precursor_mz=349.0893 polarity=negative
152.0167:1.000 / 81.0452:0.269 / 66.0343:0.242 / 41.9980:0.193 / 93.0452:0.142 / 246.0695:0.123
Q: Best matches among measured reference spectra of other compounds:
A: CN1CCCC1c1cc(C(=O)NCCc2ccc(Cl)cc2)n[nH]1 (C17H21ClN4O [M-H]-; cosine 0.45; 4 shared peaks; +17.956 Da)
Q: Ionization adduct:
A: [M+Cl]-
Q: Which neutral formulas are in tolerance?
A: C16H18N4OS (-0.7 ppm), C8H22N6O3S2 (+1.3 ppm), C11H18F4N4S (+3.4 ppm); 22 CHNOPSFCl formulas within 5 ppm
Q: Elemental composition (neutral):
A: C16H18N4OS
Q: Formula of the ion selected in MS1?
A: C16H18ClN4OS-
Q: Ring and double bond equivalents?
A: 10
Q: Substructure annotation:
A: amide, thiophene, imidazole
Q: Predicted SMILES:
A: n1c[nH]c(CCNC(=O)CC(c2ccsc2)n2cccc2)c1
Q: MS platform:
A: Orbitrap ID-X
Q: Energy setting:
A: NCE 60%
